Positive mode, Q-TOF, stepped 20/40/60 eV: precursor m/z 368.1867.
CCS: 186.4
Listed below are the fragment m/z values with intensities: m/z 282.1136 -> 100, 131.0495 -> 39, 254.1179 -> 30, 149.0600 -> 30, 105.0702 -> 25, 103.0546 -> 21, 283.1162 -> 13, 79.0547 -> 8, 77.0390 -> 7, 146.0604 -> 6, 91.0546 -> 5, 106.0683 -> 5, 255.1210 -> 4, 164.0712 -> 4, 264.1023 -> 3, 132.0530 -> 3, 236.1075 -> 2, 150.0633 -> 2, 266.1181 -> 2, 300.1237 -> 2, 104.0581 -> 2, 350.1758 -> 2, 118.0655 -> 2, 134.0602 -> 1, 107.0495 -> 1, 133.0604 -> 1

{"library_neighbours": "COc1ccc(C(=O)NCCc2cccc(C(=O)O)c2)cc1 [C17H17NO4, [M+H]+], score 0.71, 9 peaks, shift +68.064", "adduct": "[M+H]+", "neutral_mass": "367.1784", "formula": "C22H25NO4", "smiles": "O=C(O)c1cccc(CCNC(=O)C(OC2CCCC2)c2ccccc2)c1"}
